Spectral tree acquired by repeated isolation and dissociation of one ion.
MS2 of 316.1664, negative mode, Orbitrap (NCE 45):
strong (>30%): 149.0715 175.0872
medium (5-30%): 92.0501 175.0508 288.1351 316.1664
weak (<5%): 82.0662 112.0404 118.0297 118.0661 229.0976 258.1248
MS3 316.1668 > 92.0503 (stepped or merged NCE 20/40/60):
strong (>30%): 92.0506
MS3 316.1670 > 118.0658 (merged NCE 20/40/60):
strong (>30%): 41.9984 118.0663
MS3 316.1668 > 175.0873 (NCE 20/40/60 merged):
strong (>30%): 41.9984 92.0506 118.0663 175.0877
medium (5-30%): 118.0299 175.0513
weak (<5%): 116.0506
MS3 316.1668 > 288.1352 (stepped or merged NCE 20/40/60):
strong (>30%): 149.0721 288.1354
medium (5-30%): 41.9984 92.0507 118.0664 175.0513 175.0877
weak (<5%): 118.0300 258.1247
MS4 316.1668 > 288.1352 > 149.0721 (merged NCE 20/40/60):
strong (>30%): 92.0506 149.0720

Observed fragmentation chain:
C17H22N3O3- -(C11H16N2O3)-> C6H6N-
C17H22N3O3- -(C9H14N2O3)-> C8H8N-
C17H22N3O3- -(C7H11NO2)-> C10H11N2O-
C17H22N3O3- -(C2H4)-> C15H18N3O3- -(C7H9NO2)-> C8H9N2O-
What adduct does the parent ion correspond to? [M-H]-. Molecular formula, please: C17H23N3O3. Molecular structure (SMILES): CNC(=O)c1cccc(NC(=O)C2(N3CCOCC3)CCC2)c1.
